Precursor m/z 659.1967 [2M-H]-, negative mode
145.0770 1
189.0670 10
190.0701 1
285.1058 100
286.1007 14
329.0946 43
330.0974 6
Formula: C17H15FN2O4
Precursor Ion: C34H29F2N4O8-
Fragments: 329.0946 C17H14FN2O4-, 189.0670 C10H9N2O2-
Smiles: O=C(O)CC(=O)NCc1cccc(NC(=O)c2cccc(F)c2)c1
Instrument: Bruker timsTOF Pro 2
Collision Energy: stepped 20/40/60 eV
Ccs: 234.3
